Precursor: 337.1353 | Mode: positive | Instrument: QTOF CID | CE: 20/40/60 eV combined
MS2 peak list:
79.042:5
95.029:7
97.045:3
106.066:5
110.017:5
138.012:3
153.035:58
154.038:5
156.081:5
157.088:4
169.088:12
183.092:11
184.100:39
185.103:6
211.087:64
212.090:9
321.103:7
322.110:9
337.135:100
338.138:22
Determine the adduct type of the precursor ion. [M+H]+. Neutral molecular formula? C20H17FN2O2. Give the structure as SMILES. COc1ccc(F)cc1C(=O)Nc1ccc(Cc2ccncc2)cc1.
